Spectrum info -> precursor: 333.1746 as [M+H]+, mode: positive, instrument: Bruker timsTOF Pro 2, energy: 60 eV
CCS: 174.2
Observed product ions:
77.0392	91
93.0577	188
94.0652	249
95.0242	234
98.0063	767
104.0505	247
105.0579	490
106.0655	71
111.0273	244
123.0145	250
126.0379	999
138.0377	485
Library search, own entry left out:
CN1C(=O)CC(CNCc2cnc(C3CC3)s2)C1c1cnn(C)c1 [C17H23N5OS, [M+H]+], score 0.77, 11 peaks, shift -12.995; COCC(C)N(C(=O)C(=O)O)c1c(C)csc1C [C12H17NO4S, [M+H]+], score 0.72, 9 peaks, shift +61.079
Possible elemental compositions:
C17H30ClO2P (+0.4 ppm), C17H24N4OS (+0.7 ppm), C12H24F4N4S (+4.6 ppm), C9H25FN6O4S (+9.4 ppm); 35 CHNOPSFCl formulas within 10 ppm
MolecularFormula:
C17H24N4OS
Annotate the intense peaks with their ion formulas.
138.0377 C7H8NS+, 126.0379 C6H8NS+, 123.0145 C6H5NS+, 105.0579 C7H7N+, 104.0505 C7H6N+, 98.0063 C4H4NS+, 95.0242 C4H3N2O+, 94.0652 C6H8N+
Rings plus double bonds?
8
Substructure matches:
secondary amine, pyrazole, thiazole
Connectivity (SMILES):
CCn1nccc1C1OCCC1CNCc1cnc(C2CC2)s1
